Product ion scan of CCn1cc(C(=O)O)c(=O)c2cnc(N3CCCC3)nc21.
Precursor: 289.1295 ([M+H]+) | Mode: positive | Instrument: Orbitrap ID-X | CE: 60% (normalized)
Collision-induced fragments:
289.1299	316	C14H17N4O3+
271.1193	42	C14H15N4O2+
261.0982	999	C12H13N4O3+
243.0876	517	C12H11N4O2+
241.0723	56	C12H9N4O2+
219.0513	213	C9H7N4O3+
215.0928	125	C11H11N4O+
213.0770	41	C11H9N4O+
207.0511	32
201.0406	75	C9H5N4O2+
192.0400	35	C8H6N3O3+
187.0977	107	C10H11N4+
173.0457	117	C8H5N4O+
146.0710	62	C8H8N3+
118.0397	28
70.0650	75	C4H8N+
